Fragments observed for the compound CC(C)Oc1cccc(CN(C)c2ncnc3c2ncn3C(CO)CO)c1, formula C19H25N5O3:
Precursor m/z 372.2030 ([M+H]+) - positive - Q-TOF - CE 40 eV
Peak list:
HIGH (30-100%): m/z 107.0499 [C7H7O+], 149.0971 [C10H13O+]
MID (5-30%): m/z 77.0390 [C6H5+], 148.0628 [C6H6N5+], 236.1147 [C10H14N5O2+], 330.1563 [C16H20N5O3+], 372.2036 [C19H26N5O3+]
LOW (0-5%): m/z 79.0547 [C6H7+], 162.0785 [C7H8N5+], 222.0991 [C9H12N5O2+], 224.1153 [C9H14N5O2+], 256.1204 [C13H14N5O+], 298.1676 [C16H20N5O+]
CCS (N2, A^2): 194.7
